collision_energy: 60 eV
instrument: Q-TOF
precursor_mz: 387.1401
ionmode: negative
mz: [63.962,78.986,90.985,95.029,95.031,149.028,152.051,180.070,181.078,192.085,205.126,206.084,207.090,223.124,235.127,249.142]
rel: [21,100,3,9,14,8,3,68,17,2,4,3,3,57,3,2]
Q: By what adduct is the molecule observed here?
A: [M+HCOO]-
Q: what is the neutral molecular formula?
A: C16H23FN2O3S
Q: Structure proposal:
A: CC(C)C(NC(=O)CN1CCS(=O)(=O)CC1)c1ccc(F)cc1
